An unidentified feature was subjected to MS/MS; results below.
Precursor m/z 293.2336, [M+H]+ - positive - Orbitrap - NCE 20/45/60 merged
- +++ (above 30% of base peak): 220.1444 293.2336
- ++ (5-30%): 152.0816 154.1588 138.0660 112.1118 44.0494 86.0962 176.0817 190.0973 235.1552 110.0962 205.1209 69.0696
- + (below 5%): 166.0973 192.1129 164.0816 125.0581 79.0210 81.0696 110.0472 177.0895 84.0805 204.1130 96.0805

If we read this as [M+H]+, the neutral should be 293.2336 - 1.0073 = 292.2263 Da.
Formula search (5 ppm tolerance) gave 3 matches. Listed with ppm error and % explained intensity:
C16H28N4O 0.0 ppm, 91%
C13H29FN4O2 -3.9 ppm, 24%
C15H32O5 +4.6 ppm, 0%
Assigned: C16H28N4O; ppm error 0.0; rings + double bonds 5.
So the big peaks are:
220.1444 C12H18N3O+, loss of C4H11N
154.1588 C10H20N+, loss of C6H9N3O
152.0816 C7H10N3O+, loss of C9H19N
138.0660 C6H8N3O+, loss of C10H21N
112.1118 C7H14N+, loss of C9H15N3O
Explained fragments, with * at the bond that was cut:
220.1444 *CC1CCN(c2ncnc(C)c2OC)CC1
154.1588 *CCC(CC*)CN(C)C(C)C
138.0660 *N(*)c1ncnc(C)c1OC
The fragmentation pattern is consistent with COc1c(C)ncnc1N1CCC(CN(C)C(C)C)CC1, formula C16H28N4O.
